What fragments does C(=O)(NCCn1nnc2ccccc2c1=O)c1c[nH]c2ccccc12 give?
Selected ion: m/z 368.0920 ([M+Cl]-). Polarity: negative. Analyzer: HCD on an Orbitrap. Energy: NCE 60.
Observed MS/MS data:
[146.035,100]
[118.029,52]
[155.061,39]
[90.034,30]
[185.073,25] C11H9N2O-
